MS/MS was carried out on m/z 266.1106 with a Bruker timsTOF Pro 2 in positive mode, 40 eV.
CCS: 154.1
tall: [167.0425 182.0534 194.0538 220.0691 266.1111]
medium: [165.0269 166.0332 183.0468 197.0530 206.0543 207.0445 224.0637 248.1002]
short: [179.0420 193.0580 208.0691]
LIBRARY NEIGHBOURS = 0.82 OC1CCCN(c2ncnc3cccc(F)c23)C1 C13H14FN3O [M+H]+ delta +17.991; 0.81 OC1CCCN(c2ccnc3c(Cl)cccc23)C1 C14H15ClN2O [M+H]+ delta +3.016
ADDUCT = [M+H]+
NEUTRAL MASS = 265.1027
CANDIDATE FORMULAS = C8H11N9O2 (-0.9 ppm), C10H14F3N3O2 (-1.8 ppm), C13H13F2N3O (+2.5 ppm), C7H16ClN7O2 (-7.8 ppm); 16 CHNOPSFCl formulas within 10 ppm
FORMULA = C13H13F2N3O
FRAGMENTS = 248.1002 C13H12F2N3+, 220.0691 C11H8F2N3+, 194.0538 C9H6F2N3+, 182.0534 C8H6F2N3+, 167.0425 C8H5F2N2+
SMILES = OC1CCCN(c2ncnc3cc(F)c(F)cc23)C1
